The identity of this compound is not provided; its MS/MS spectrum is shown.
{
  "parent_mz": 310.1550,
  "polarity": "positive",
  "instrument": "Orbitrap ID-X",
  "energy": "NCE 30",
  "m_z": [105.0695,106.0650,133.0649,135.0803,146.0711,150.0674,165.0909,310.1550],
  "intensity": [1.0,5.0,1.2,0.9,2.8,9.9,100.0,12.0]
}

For [M+H]+ the neutral molecule weighs 310.1550 - 1.0073 = 309.1477.
Mass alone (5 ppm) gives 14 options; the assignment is C18H19N3O2, error 0.0 ppm, RDBE 11.
Assign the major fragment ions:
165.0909 C10H13O2+, loss of C8H7N3
150.0674 C9H10O2+, loss of C9H10N3
Fragment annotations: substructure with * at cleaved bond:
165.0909 *CCc1ccc(OC)c(OC)c1
150.0674 *Cc1ccc(OC)c(OC)c1
So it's c12ccccc1nc(NCCc1ccc(OC)c(OC)c1)cn2, which fits C18H19N3O2.
